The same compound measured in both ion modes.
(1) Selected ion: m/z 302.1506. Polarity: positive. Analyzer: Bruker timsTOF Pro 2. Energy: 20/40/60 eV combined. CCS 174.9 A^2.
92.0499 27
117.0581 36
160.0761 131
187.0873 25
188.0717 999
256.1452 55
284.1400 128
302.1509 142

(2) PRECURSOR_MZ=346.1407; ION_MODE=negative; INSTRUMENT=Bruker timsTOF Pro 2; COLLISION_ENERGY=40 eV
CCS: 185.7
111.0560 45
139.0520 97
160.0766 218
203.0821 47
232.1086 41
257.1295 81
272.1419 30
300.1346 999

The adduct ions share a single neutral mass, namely 301.1433 from 302.1506 as [M+H]+, 301.1425 from 346.1407 as [M+HCOO]-.
FORMULA	C16H19N3O3
FRAGMENTS	from the [M+H]+ precursor, 284.1400 C16H18N3O2+, 256.1452 C15H18N3O+, 188.0717 C11H10NO2+, 160.0761 C10H10NO+, 117.0581 C8H7N+
NAME	3-cyclopropaneamido-N-(2-oxopiperidin-3-yl)benzamide
SMILES	C1CCNC(=O)C1NC(=O)c1cccc(NC(=O)C2CC2)c1
